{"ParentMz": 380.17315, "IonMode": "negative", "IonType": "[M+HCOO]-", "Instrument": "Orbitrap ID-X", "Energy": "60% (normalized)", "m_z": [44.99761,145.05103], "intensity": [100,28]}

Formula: C19H21N5O
Groups: amide, benzene ring, pyrazole
Smiles: CCC(C(=O)NCCn1ccc(-c2cnccn2)n1)c1ccccc1
